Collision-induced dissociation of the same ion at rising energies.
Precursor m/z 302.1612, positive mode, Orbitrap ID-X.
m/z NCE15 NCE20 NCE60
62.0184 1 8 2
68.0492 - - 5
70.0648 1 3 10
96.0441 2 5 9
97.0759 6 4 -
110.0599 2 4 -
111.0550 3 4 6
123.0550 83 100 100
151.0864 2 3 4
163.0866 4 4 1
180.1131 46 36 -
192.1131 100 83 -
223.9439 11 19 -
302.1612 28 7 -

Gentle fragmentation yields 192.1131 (C10H14N3O+) as the main ion, while stronger fragmentation makes 123.0550 (C6H7N2O+) the main ion.
Q: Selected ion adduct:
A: [M+H]+
Q: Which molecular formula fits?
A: C15H19N5O2
Q: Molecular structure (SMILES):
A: Cc1ccc(OC2CCN(C(=O)c3c(C)n[nH]c3C)C2)nn1
